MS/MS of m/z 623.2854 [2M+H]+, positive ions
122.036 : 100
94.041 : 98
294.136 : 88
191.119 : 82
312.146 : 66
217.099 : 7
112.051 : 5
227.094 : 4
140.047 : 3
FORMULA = C16H17N5O2
SMILES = Cc1cc(NC(=O)c2nccnc2N)ccc1N1CCCC1=O
INSTRUMENT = Bruker timsTOF Pro 2
COLLISION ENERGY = 60 eV
CCS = 242.1
